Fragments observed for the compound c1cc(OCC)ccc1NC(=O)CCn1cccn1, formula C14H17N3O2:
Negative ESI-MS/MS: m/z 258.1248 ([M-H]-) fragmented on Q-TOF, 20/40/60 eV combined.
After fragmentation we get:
| m/z | rel. int. |
|---|---|
| 67.0304 | 100 |
| 78.0345 | 149 |
| 106.0293 | 145 |
| 134.0246 | 999 |
| 229.0859 | 985 |
| 258.1265 | 247 |
